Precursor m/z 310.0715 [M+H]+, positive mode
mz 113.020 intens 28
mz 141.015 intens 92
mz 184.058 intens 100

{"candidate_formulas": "C12H14F3NO3S (-1.4 ppm), C10H8F5N5O (-2.2 ppm), C15H13F2NO2S (+2.3 ppm), C9H15N3O7S (+3.7 ppm), C8H18F2NO5PS (+10.0 ppm); 65 CHNOPSFCl formulas within 10 ppm", "formula": "C15H13F2NO2S", "fragments": "184.058 C9H8F2NO+; 141.015 C7H3F2O+; 113.020 C6H3F2+", "groups": "amide, benzene ring, aryl fluoride", "smiles": "O=C(NCCS(=O)c1ccccc1)c1cccc(F)c1F", "name": "N-[2-(benzenesulfinyl)ethyl]-2,3-difluorobenzamide", "instrument": "Bruker timsTOF Pro 2", "collision_energy": "20/40/60 eV combined", "ccs": "163.3"}
